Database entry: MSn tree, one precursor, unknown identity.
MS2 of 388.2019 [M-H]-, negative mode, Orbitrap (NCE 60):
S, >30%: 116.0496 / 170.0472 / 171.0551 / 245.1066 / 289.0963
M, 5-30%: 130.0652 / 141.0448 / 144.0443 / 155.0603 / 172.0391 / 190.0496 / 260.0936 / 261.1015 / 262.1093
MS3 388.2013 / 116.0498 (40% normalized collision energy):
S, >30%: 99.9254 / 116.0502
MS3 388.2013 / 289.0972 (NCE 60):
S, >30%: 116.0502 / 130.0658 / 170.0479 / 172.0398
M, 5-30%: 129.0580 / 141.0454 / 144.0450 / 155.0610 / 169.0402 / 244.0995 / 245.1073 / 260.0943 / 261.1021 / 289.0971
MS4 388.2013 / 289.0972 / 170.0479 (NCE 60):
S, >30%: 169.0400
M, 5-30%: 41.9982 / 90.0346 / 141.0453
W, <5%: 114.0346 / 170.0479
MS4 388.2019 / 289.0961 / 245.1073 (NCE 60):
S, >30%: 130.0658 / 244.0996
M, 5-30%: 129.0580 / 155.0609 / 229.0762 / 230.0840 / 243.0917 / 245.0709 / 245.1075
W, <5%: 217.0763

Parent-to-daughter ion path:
C24H26N3O2-, minus C16H20N2O2 gives C8H6N-
C24H26N3O2-, minus C6H13N gives C18H13N2O2-, minus C8H7O gives C10H6N2O-
C24H26N3O2-, minus C6H13N gives C18H13N2O2-, minus CO2 gives C17H13N2-
formula: C24H27N3O2
smiles: Cc1cccc(C(=O)Nc2c(C(=O)N3CCC(C)CC3)[nH]c3ccc(C)cc23)c1
